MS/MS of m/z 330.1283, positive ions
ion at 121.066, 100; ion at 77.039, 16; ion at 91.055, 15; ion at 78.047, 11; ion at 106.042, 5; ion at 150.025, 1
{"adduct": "[M+H]+", "formula": "C17H19N3O2S", "fragments": "121.066 C8H9O+; 91.055 C7H7+; 77.039 C6H5+", "diagnostic_ions": "121.066 = methoxybenzyl; 91.055 = benzyl/tropylium; 77.039 = phenyl", "smiles": "COc1ccc(CN(CCO)c2ncnc3scc(C)c23)cc1", "instrument": "Bruker timsTOF Pro 2", "collision_energy": "60 eV", "ccs": "178.1"}
